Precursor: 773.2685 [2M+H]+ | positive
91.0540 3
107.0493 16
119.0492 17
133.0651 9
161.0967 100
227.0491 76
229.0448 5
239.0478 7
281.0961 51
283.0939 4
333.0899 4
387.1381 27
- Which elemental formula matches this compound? C20H22N2O4S
- Which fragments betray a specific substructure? 91.0540 = benzyl/tropylium
- Assigned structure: O=C1NCCc2ccc(S(=O)(=O)NCc3ccccc3OCC3CC3)cc21
- MS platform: Bruker timsTOF Pro 2
- Energy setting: 40 eV
- Collision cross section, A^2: 264.6
